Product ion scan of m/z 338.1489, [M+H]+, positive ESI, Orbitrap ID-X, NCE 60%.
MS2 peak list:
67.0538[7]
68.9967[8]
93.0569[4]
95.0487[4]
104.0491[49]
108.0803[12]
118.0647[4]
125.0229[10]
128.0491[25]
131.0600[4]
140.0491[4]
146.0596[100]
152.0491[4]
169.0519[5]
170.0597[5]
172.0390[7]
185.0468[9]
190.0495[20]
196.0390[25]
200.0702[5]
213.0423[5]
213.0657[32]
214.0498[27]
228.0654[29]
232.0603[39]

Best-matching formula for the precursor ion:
C19H20N3O3+
Fragment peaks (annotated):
228.0654 C13H10NO3+, 214.0498 C12H8NO3+, 213.0657 C12H9N2O2+, 213.0423 C12H7NO3+, 196.0390 C12H6NO2+, 185.0468 C11H7NO2+, 170.0597 C11H8NO+, 169.0519 C11H7NO+
Neutral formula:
C19H19N3O3
Compound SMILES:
c1ccn(CCNC(=O)c2cn(-c3ccccc3)c(=O)cc2OC)c1
